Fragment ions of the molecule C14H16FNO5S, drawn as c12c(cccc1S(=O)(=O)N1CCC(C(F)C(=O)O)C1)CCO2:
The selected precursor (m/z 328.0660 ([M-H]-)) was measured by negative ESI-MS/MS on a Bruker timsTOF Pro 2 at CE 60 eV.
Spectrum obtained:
63.9625=2.7 [O2S-] 77.9653=2.4 [NO2S-] 78.9746=2.6 [HNO2S-] 89.0397=14.8 [C7H5-] 91.0184=3.4 [C6H3O-] 97.0292=8.0 [C5H5O2-] 117.0348=3.4 [C8H5O-] 119.0504=100.0 [C8H7O-] 134.0375=3.6 134.0609=3.3 142.0779=3.4 166.0657=3.4 198.0220=6.7 [C8H8NO3S-]
Collision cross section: 165.5
